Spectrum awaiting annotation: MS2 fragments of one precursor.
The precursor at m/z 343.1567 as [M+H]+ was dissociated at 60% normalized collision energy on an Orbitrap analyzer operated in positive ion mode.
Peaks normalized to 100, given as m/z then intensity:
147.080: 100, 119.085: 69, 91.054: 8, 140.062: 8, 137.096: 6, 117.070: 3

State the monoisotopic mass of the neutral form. 342.1492. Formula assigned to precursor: C18H20FN4O2+. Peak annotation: 147.080 C10H11O+; 140.062 C6H7FN3+; 119.085 C9H11+. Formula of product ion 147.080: C10H11O+. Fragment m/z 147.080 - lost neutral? C8H9FN4O. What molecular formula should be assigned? C18H19FN4O2. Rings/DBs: 11. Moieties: amide, lactam, benzene ring, piperazine, pyrimidine, aryl fluoride. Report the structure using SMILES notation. C1C(=O)N(c2ncc(F)cn2)CCN1C(=O)c1c(C)cc(C)cc1C.
